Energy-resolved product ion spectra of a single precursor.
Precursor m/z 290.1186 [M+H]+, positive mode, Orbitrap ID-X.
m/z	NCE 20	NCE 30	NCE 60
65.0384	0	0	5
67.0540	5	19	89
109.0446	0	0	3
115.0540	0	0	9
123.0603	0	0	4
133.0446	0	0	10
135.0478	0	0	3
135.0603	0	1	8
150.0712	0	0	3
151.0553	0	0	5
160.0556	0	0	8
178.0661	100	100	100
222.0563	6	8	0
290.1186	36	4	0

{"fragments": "178.0661 C10H9FNO+, 67.0540 C5H7+", "formula": "C16H16FNO3", "smiles": "O=C(O)c1ccc(F)c2c1CN(C(=O)C1CC=CC1)CC2"}
